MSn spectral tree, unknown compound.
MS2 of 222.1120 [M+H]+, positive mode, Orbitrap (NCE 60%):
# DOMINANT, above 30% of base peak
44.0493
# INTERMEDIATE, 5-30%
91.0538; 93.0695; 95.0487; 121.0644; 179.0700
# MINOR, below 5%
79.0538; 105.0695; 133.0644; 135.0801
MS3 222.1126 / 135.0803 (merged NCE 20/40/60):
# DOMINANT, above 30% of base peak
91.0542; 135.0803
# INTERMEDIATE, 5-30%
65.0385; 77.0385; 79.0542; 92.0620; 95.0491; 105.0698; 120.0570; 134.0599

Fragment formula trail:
C12H16NO3+, minus C3H5NO2 gives C9H11O+
1. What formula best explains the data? C12H15NO3
2. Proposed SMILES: COc1c2c(cc3c1OCO3)CCN(C)C2
3. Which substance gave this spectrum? Hydrocotarnine
